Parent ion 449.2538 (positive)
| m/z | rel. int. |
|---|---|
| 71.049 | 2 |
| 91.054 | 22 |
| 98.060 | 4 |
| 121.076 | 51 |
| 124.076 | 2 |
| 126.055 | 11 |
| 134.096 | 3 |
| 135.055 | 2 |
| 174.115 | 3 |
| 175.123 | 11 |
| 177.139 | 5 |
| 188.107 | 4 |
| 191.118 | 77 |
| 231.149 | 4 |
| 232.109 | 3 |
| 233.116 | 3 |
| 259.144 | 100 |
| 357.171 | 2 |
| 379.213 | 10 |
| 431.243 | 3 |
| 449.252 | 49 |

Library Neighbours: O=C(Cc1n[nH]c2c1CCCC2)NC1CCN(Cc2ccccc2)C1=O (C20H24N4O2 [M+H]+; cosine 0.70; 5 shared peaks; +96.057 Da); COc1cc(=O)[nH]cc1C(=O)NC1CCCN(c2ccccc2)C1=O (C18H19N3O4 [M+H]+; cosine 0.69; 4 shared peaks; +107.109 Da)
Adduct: [M+H]+
Neutral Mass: 448.2474
Formula: C26H32N4O3
Precursor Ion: C26H33N4O3+
Fragments: 259.144 C15H19N2O2+, 191.118 C11H15N2O+, 126.055 C6H8NO2+, 121.076 C7H9N2+, 91.054 C7H7+
Name: 2-METHYL-N-(3-{4-[4-(3-METHYLPHENYL)PIPERAZINE-1-CARBONYL]-2-OXOPYRROLIDIN-1-YL}PHENYL)PROPANAMIDE
Smiles: C1(C(=O)N2CCN(c3cccc(C)c3)CC2)CC(=O)N(c2cccc(NC(=O)C(C)C)c2)C1
Instrument: Orbitrap ID-X
Collision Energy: NCE 20/30/60 merged
